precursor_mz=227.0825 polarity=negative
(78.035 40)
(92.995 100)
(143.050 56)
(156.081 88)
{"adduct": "[M-H]-", "neutral_mass": "228.0899", "formula": "C13H12N2O2", "groups": "carboxylic acid, benzene ring, pyrazole", "smiles": "O=C(O)C1CC1c1cnn(-c2ccccc2)c1", "instrument": "Orbitrap ID-X", "collision_energy": "NCE 60%"}
